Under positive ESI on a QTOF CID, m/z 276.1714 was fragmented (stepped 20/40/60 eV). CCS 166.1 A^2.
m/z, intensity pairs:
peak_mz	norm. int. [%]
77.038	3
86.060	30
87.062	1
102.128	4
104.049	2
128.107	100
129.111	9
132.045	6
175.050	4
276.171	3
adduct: [M+H]+
formula: C15H21N3O2
smiles: c1ccc2c(CNC(=O)N(CCC)CCC)noc2c1
